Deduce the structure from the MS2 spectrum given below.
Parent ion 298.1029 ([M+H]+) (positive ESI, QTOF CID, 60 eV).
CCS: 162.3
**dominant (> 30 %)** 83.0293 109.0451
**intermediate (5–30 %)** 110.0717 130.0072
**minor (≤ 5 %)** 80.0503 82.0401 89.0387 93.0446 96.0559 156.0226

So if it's [M+H]+, the molecule itself is 298.1029 - 1.0073 = 297.0956 Da.
36 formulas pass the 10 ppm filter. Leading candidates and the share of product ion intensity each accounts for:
C11H10F3N7 +2.2 ppm, 100%
C18H13F2NO -3.0 ppm, 99%
C13H16FN3O2S +3.0 ppm, 100%
C15H17ClFNO2 +8.2 ppm, 100%
C14H17FNO3P +8.8 ppm, 100%
Fragment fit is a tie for C13H16FN3O2S and C11H10F3N7. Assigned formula C13H16FN3O2S (+3.0 ppm, RDBE 7).
Taking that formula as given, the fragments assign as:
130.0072 C3H4N3OS+, loss of C10H13FO
110.0717 C5H8N3+, loss of C8H9FO2S
109.0451 C7H6F+, loss of C6H11N3O2S; fluorobenzyl
89.0387 C7H5+, loss of C6H12FN3O2S
82.0401 C3H4N3+, loss of C10H13FO2S
Identified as 1-(3-fluorophenyl)-N-[3-(propan-2-yl)-1H-pyrazol-5-yl]methanesulfonamide (C13H16FN3O2S); SMILES: CC(C)c1cc(NS(=O)(=O)Cc2cccc(F)c2)[nH]n1
